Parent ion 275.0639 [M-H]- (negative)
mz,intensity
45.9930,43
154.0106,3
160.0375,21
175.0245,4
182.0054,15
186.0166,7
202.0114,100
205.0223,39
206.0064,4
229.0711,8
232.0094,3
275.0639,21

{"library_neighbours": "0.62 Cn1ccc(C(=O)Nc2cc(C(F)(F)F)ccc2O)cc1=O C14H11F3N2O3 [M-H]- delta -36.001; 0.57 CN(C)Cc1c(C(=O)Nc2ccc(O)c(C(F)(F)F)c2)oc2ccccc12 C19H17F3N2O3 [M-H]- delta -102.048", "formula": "C11H11F3N2O3", "fragments": "229.0711 C11H10F3NO-; 160.0375 C7H5F3N-; 45.9930 NO2-", "class": "Benzenoids > Benzene and substituted derivatives > Trifluoromethylbenzenes", "smiles": "c1cc([N+](=O)[O-])c(C(F)(F)F)cc1NC(=O)C(C)C", "name": "flutamide", "instrument": "Orbitrap ID-X", "collision_energy": "NCE 45%"}
